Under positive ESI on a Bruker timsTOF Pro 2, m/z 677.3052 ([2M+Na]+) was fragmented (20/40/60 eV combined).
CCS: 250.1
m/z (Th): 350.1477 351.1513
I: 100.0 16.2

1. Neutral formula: C18H21N3O3
2. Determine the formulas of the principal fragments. 350.1477 C18H21N3NaO3+
